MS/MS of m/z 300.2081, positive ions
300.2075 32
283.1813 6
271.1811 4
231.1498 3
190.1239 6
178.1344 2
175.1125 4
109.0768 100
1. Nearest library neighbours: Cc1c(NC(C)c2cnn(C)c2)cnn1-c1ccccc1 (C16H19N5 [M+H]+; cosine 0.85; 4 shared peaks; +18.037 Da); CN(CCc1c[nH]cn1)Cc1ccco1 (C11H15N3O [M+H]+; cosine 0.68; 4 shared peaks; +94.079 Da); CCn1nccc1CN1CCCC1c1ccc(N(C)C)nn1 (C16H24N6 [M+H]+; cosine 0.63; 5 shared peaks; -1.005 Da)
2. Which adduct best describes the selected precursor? [M+H]+
3. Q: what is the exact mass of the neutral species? 299.1998
4. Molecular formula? C18H25N3O
5. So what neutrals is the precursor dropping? H3N (ammonia) to 283.1813
6. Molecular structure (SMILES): CCOc1ccc(C2CCCN2Cc2cc(C)nn2C)cc1
7. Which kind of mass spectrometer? Bruker timsTOF Pro 2
8. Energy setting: 20 eV
9. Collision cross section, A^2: 177.3
